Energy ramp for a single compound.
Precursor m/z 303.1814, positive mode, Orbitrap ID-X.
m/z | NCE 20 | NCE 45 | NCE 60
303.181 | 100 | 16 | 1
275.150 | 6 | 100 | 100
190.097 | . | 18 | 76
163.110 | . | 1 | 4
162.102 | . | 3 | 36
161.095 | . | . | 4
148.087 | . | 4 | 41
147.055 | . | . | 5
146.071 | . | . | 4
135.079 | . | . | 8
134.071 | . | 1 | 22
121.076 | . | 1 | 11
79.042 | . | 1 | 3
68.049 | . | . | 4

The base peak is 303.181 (C16H23N4O2+) when the collision energy is low and 275.150 (C14H19N4O2+) when it is high.
1. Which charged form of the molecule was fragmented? [M+H]+
2. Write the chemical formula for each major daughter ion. 275.150 C14H19N4O2+; 190.097 C10H12N3O+; 162.102 C9H12N3+; 148.087 C8H10N3+; 134.071 C7H8N3+; 121.076 C7H9N2+
3. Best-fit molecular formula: C16H22N4O2
4. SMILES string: O=C(NC1CC1)C1CN(c2cc(C3CCC3)ncn2)CCO1
